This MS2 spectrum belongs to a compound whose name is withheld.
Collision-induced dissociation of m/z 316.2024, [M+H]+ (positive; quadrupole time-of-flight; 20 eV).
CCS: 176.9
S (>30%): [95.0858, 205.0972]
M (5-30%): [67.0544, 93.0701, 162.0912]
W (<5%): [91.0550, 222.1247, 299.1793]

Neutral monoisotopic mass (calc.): 315.1947
Best-matching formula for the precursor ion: C18H26N3O2+
Major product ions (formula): 205.0972 C11H13N2O2+; 162.0912 C10H12NO+; 95.0858 C7H11+; 93.0701 C7H9+; 67.0544 C5H7+
Annotate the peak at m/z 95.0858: C7H11+
Seeing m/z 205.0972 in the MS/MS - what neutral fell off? C7H13N
Formula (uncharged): C18H25N3O2
Count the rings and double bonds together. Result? 8
Identify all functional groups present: amide; urea; benzene ring
What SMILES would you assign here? CC(=O)Nc1ccc(CCNC(=O)NC(C2CC2)C2CC2)cc1
